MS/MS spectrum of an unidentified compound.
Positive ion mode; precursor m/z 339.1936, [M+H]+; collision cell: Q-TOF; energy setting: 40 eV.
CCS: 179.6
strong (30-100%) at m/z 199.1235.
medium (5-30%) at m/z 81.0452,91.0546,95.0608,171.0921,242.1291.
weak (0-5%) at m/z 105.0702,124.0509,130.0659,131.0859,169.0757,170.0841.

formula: C18H22N6O
rdbe: 11
groups: urea; benzene ring; imidazole; pyrazole
smiles: O=C(NCc1cc[nH]n1)NCc1nccn1CCCc1ccccc1
